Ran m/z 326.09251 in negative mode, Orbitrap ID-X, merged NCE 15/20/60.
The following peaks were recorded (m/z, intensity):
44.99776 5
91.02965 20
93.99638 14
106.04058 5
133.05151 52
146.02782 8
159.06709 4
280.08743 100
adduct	[M+HCOO]-
neutral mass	281.0946
precursor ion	C12H16N5O4S-
fragments	280.08743 C11H14N5O2S-; 159.06709 C8H7N4-; 146.02782 C5H8NO2S-; 133.05151 C6H5N4-; 93.99638 CH4NO2S-
neutral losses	CH2O2 (formic acid from the adduct) to 280.08743
formula	C11H15N5O2S
rdbe	7
groups	sulfonamide, pyrimidine
smiles	C1C(Nc2ncnc3[nH]ccc23)CC1NS(C)(=O)=O
